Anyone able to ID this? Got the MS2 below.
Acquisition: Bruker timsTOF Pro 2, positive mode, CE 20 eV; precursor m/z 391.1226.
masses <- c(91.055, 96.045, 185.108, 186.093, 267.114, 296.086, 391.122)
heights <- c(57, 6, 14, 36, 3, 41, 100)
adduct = [M+H]+
neutral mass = 390.1150
fragments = 296.086 C16H14N3OS+, 185.108 C12H13N2+, 91.055 C7H7+
diagnostic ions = 91.055 = benzyl/tropylium
formula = C21H18N4O2S
rdbe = 15
groups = amide, benzene ring, pyridine, thiophene
smiles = O=C(CCc1nc(-c2ccsc2)no1)N(Cc1ccccc1)c1ccncc1
